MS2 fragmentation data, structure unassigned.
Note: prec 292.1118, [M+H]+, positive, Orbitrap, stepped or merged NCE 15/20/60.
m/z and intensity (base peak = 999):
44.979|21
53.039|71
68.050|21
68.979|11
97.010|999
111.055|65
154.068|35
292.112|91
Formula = C14H17N3O2S
Smiles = COc1nccc(C(=O)N(Cc2cccs2)C(C)C)n1
